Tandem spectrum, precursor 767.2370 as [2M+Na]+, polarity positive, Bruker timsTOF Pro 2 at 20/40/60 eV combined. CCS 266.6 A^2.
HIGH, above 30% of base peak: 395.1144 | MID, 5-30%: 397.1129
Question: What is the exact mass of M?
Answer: 372.1241
Question: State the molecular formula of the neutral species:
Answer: C20H21ClN2O3
Question: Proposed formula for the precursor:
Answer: C40H42Cl2N4NaO6+
